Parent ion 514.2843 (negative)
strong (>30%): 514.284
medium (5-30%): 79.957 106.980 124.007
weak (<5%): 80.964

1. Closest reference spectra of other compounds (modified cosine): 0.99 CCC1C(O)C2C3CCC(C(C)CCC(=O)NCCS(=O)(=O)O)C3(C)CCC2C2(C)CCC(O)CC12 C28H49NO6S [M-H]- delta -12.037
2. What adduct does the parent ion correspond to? [M-H]-
3. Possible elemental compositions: C26H45NO7S (-0.2 ppm), C20H46N5O6PS (+1.8 ppm), C22H47ClFN5OS2 (+4.1 ppm), C30H45NO2S2 (+4.7 ppm); 71 CHNOPSFCl formulas within 5 ppm
4. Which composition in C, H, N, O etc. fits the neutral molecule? C26H45NO7S
5. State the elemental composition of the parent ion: C26H44NO7S-
6. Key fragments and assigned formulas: 124.007 C2H6NO3S-; 106.980 C2H3O3S-; 80.964 HO3S-; 79.957 O3S-
7. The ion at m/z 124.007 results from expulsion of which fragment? C24H38O4
8. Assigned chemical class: Lipids and lipid-like molecules / Steroids and steroid derivatives
9. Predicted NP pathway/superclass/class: Terpenoids > Steroids > Cholane steroids
10. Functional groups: amide; alcohol; sulfonic acid; steroid-type tetracycle
11. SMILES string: CC(CCC(=O)NCCS(=O)(=O)O)C1CCC2C3C(O)CC4CC(O)CCC4(C)C3CC(O)C12C
12. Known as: Taurocholic acid
13. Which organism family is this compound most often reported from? Hominidae
14. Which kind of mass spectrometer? Orbitrap ID-X
15. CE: 60% (normalized)
